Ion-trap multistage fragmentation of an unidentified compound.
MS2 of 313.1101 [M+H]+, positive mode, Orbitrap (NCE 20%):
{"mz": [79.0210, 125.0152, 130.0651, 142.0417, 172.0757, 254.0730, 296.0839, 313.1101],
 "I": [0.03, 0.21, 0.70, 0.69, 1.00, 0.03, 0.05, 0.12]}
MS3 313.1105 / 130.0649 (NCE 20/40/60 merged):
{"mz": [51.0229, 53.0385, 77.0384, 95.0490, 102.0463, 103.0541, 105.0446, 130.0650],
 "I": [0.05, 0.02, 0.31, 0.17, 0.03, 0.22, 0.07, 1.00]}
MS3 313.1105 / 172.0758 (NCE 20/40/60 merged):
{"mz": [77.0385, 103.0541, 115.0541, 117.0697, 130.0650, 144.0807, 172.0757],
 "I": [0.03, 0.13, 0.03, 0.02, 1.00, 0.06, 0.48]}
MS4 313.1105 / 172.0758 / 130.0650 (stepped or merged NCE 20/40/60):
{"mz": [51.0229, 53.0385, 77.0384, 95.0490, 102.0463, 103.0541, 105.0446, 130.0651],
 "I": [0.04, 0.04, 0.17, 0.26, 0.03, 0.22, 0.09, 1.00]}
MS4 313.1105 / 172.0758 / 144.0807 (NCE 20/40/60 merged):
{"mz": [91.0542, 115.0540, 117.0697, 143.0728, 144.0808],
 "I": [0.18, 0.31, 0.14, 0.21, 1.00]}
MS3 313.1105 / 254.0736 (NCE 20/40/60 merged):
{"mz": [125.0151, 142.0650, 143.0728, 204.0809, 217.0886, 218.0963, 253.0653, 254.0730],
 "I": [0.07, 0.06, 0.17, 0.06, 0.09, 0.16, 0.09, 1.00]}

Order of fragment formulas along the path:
C18H18ClN2O+, minus C9H10ClNO gives C9H8N+
C18H18ClN2O+, minus C7H8ClN gives C11H10NO+, minus C2H2O gives C9H8N+
C18H18ClN2O+, minus C7H8ClN gives C11H10NO+, minus CO gives C10H10N+
C18H18ClN2O+, minus C2H5NO gives C16H13ClN+
Formula	C18H17ClN2O
Smiles	O=C(CCc1ccc2cc[nH]c2c1)NCc1cccc(Cl)c1
Name	N-[(3-CHLOROPHENYL)METHYL]-3-(1H-INDOL-6-YL)PROPANAMIDE
